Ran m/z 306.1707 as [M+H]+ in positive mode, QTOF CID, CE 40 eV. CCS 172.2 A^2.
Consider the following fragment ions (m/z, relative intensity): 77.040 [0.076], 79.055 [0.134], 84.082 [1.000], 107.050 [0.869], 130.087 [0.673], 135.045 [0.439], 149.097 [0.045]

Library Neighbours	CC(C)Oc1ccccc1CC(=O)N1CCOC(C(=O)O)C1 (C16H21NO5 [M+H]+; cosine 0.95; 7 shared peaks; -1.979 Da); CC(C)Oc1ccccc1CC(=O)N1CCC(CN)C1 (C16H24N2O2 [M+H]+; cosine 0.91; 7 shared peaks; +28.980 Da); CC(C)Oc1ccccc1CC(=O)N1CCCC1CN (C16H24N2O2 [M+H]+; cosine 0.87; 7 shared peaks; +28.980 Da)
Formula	C17H23NO4
Smiles	CC(C)Oc1ccccc1CC(=O)N1CCCCC1C(=O)O
